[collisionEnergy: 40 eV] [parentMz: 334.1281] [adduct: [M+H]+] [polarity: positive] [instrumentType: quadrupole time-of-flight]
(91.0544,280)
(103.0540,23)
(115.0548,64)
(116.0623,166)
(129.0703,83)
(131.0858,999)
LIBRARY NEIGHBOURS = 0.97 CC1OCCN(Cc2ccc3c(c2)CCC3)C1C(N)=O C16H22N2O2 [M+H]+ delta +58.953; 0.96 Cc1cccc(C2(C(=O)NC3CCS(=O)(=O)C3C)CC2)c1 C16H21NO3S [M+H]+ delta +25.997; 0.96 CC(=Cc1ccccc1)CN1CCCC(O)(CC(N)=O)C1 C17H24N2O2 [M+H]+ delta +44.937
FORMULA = C16H14F3N5
FRAGMENTS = 131.0858 C10H11+, 129.0703 C10H9+, 91.0544 C7H7+
SMILES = n1c(C(F)(F)F)nc(NCc2ccc(C3CC3)cc2)c2nc[nH]c12
NAME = N-[(4-cyclopropylphenyl)methyl]-2-(trifluoromethyl)-9H-purin-6-amine
